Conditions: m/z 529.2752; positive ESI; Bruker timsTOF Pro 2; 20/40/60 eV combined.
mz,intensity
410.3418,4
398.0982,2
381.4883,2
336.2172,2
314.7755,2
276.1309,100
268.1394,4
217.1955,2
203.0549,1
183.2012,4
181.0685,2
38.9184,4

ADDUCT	[2M+Na]+
FORMULA	C12H19N3O3
